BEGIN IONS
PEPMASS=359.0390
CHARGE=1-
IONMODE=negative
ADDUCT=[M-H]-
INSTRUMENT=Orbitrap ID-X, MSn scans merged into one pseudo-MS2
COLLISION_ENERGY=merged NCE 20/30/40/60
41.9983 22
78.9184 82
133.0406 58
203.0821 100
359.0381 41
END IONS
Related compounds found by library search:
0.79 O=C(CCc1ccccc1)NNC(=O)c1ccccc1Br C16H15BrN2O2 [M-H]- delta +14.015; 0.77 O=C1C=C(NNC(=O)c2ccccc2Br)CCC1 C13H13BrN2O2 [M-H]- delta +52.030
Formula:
C17H17BrN2O2
Product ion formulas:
203.0821 C11H11N2O2-; 133.0406 C7H5N2O-; 78.9184 Br-; 41.9983 CNO-
Informative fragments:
78.9184 = bromide; 41.9983 = cyanate
Index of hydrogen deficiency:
10
Q: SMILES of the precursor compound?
CCCC(=O)Nc1cccc(NC(=O)c2ccccc2Br)c1
